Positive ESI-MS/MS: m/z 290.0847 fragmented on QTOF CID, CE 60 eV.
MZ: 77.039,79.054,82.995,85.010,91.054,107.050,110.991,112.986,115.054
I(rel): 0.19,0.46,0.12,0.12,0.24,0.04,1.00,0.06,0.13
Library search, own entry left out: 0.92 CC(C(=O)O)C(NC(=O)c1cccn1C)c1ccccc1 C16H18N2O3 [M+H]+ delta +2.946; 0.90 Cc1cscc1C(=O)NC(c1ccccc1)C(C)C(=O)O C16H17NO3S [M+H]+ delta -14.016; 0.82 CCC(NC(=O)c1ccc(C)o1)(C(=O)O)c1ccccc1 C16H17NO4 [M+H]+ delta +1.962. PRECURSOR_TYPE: [M+H]+. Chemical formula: C15H15NO3S. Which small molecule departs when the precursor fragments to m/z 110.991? C10H13NO2. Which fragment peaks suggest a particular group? 91.054 = benzyl/tropylium, 77.039 = phenyl. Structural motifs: carboxylic acid, amide, benzene ring, thiophene. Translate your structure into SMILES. CC(C(=O)O)C(NC(=O)c1cccs1)c1ccccc1. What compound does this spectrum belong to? 2-methyl-3-phenyl-3-[(thiophen-2-yl)formamido]propanoic acid.
